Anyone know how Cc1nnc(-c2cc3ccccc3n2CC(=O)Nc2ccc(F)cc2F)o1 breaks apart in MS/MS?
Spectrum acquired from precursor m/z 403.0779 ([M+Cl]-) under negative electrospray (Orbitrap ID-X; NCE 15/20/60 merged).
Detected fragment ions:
strong (>30%): 367.1010 [C19H13F2N4O2-]
medium (5-30%): 136.0196 [C10H2N-] 141.0451 [C9H5N2-] 250.0774 262.0779 277.0845 305.0838 [C17H10FN4O-] 347.0944 [C19H12FN4O2-]
weak (<5%): 41.9981 [CNO-] 198.0667 [C11H8N3O-] 290.0730
